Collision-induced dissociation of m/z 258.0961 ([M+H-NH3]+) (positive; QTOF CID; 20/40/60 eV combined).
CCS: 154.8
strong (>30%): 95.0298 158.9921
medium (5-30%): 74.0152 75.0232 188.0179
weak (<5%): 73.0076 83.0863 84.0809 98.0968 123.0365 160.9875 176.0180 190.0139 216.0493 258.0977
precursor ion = C12H17FNO2S+
formula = C12H19FN2O2S
groups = primary amine, sulfonamide, benzene ring, aryl fluoride
smiles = O=S(=O)(NCC(N)(CC)CC)c1cccc(F)c1
